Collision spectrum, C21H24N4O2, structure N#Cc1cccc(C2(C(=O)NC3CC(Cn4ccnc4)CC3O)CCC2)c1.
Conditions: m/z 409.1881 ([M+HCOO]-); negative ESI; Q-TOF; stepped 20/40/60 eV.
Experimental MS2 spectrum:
m/z | height
128.051 | 9
154.066 | 8
156.081 | 21
206.094 | 9
363.183 | 100
CCS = 285.8
